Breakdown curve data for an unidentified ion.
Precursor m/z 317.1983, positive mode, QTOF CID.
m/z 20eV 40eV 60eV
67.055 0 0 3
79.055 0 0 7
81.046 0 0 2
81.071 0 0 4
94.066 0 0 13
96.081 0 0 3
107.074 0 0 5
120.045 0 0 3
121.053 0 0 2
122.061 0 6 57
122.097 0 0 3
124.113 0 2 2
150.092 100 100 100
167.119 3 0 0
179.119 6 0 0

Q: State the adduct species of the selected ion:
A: [M+H]+
Q: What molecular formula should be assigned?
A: C17H24N4O2
Q: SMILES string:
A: CCn1c(C)cc(C(=O)NCC2CCOC2c2cn[nH]c2)c1C
